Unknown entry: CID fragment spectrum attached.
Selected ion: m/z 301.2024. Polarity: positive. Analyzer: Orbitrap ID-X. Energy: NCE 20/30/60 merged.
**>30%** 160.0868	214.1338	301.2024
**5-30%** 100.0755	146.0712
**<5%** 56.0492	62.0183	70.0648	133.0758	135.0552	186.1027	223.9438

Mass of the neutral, [M+H]+ basis: 301.2024 - 1.0073 = 300.1951 Da
The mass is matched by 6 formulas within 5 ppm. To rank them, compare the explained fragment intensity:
C17H24N4O +0.4 ppm, 97%
C12H24F4N4 +4.7 ppm, 41%
C14H25FN4O2 -3.4 ppm, 15%
C9H26ClFN8 -0.6 ppm, 2%
C17H32S2 +1.9 ppm, 2%
m/z 100.0755 unexplained by C12H24F4N4; explained by C17H24N4O as C5H10NO+.
Assigned: C17H24N4O; ppm error +0.4; rings + double bonds 8.
Fragment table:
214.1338 C13H16N3+, loss of morpholine (C4H9NO)
186.1027 C11H12N3+, loss of C6H13NO
160.0868 C9H10N3+, loss of C8H15NO
146.0712 C8H8N3+, loss of C9H17NO
133.0758 C8H9N2+, loss of C9H16N2O
100.0755 C5H10NO+, loss of C12H15N3; methylene-morpholinium
70.0648 C4H8N+, loss of C13H17N3O
Final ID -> Cc1nc(N2CCCC(CN3CCOCC3)C2)ccc1C#N | C17H24N4O
